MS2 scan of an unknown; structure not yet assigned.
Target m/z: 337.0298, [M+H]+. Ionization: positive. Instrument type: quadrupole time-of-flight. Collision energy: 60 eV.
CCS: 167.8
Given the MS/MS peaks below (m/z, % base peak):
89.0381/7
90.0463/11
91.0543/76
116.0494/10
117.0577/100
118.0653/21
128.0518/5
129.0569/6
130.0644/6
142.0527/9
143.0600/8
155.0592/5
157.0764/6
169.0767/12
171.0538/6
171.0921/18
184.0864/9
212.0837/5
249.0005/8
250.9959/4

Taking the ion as [M+H]+, the neutral mass is 337.0298 - 1.0073 = 336.0225 Da.
Elemental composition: C13H13BrN4O2, +1.0 ppm, RDBE 9.
Interpretation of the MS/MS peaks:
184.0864 C11H10N3+, loss of C2H4BrNO2
171.0538 C10H7N2O+, loss of C3H7BrN2O
143.0600 C9H7N2+, loss of C4H7BrN2O2
142.0527 C9H6N2+, loss of C4H8BrN2O2
130.0644 C9H8N+, loss of C4H6BrN3O2
129.0569 C9H7N+, loss of C4H7BrN3O2
118.0653 C8H8N+, loss of C5H6BrN3O2
117.0577 C8H7N+, loss of C5H7BrN3O2
116.0494 C8H6N+, loss of C5H8BrN3O2
The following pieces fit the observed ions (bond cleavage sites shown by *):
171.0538 *c1cnc(Oc2cccc(*)c2)nc1
118.0653 *c1cccc(NC(*)C)c1
117.0577 *c1cccc(NC(*)C)c1
116.0494 *c1cccc(NC(*)C)c1
Structure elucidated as CC(Nc1cccc(Oc2ncc(Br)cn2)c1)C(N)=O; its formula is C13H13BrN4O2.
